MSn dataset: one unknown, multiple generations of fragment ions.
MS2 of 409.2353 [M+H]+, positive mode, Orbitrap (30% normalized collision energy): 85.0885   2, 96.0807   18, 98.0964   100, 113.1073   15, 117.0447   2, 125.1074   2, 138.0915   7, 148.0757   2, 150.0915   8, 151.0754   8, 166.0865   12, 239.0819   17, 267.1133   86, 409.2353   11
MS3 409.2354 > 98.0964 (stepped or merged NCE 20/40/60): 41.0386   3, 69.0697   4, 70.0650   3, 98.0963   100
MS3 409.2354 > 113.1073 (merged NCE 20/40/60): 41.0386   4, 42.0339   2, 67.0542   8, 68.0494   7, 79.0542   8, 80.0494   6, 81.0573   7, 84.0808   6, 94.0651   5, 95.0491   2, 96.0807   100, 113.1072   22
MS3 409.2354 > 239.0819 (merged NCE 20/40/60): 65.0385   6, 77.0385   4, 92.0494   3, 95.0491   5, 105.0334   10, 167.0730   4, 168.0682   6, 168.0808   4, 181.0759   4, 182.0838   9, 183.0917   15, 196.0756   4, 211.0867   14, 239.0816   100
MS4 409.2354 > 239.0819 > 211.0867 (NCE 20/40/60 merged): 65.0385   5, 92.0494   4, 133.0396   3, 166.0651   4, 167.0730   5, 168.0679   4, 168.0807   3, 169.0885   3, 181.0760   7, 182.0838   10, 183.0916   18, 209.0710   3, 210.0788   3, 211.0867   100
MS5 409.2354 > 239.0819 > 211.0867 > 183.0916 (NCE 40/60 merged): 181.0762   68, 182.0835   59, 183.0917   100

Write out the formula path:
C22H29N6O2+ -(C16H17N5O2)-> C6H12N+
C22H29N6O2+ -(C16H16N4O2)-> C6H13N2+
{"formula": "C22H28N6O2", "smiles": "CCOc1cc(CNCC2CCNCC2)ccc1Oc1nnnn1-c1ccccc1", "name": "N-{3-ethoxy-4-[(1-phenyl-1H-tetraazol-5-yl)oxy]benzyl}-N-(4-piperidinylmethyl)amine"}
